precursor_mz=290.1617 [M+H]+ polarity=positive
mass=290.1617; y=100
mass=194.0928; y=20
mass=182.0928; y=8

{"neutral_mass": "289.1539", "candidate_formulas": "C14H19N5O2 (+1.9 ppm), C11H20FN5O3 (-2.1 ppm), C14H27NOS2 (+3.5 ppm), C11H23ClF3N3 (+4.0 ppm), C13H24ClN3O2 (-4.4 ppm); 8 CHNOPSFCl formulas within 5 ppm", "formula": "C14H19N5O2", "smiles": "COC(=O)C1CCc2nnc(Cn3nc(C)cc3C)n2C1", "instrument": "Orbitrap ID-X", "collision_energy": "NCE 20"}
